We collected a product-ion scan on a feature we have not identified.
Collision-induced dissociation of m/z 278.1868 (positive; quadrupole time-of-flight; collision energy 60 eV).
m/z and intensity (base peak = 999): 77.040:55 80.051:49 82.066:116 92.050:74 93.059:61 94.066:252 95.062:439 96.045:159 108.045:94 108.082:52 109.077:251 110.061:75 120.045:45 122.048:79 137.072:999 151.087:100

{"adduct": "[M+H]+", "formula": "C15H23N3O2", "smiles": "CCCN(C(=O)CCc1c(C)nc(=O)[nH]c1C)C1CC1"}
